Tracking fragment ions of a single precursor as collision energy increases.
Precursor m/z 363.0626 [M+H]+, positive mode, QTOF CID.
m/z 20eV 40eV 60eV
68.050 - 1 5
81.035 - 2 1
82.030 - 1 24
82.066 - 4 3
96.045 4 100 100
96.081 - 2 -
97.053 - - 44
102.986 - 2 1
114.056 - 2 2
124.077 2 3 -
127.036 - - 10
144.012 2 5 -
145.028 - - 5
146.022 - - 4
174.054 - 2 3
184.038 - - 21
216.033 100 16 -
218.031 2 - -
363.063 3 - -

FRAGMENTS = 216.033 C8H10NO4S+; 184.038 C9H5F3N+; 97.053 C5H7NO+
FORMULA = C14H13F3N2O4S
SMILES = Cc1cc(CS(=O)(=O)C(C)C(=O)Nc2ccc(F)c(F)c2F)no1
